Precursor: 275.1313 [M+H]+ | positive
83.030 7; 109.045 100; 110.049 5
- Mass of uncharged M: 274.1230
- Possible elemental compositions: C13H22O4S (+0.5 ppm), C6H17ClF2N8 (+2.7 ppm), C14H15FN4O (+3.8 ppm), C9H21F2N2O3P (-6.4 ppm); 20 CHNOPSFCl formulas within 10 ppm
- Give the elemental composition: C14H15FN4O
- Which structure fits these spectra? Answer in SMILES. O=C(Cn1ccnn1)N(Cc1ccc(F)cc1)C1CC1
- Which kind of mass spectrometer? Bruker timsTOF Pro 2
- CE: 40 eV
